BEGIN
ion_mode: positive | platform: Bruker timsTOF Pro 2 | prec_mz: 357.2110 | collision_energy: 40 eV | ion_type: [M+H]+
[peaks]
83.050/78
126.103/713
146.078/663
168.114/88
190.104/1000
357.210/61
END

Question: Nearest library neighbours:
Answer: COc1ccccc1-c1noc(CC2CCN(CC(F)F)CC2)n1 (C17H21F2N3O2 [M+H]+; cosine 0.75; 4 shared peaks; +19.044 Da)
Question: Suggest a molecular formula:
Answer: C17H26F2N4O2
Question: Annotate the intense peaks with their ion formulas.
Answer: 168.114 C8H14N3O+, 146.078 C7H10F2N+, 126.103 C6H12N3+
Question: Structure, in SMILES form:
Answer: CC(=O)N1CCCC(c2noc(CC3CCN(CC(F)F)CC3)n2)C1
